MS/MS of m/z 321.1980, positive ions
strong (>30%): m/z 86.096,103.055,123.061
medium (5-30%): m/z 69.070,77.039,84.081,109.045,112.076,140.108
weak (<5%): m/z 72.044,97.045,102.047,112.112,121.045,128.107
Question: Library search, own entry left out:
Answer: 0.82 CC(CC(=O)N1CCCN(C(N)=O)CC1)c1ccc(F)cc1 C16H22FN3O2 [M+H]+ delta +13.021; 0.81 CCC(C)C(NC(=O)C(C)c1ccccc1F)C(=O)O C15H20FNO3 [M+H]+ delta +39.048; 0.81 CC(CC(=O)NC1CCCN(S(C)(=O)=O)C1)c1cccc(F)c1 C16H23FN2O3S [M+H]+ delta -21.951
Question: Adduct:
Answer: [M+H]+
Question: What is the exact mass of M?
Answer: 320.1900
Question: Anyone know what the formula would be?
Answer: C18H25FN2O2
Question: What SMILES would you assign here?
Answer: CC(CC(=O)NCCC(=O)N1CCCCC1)c1ccccc1F
Question: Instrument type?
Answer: Bruker timsTOF Pro 2
Question: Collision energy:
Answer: 60 eV
Question: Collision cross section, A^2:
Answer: 173.3
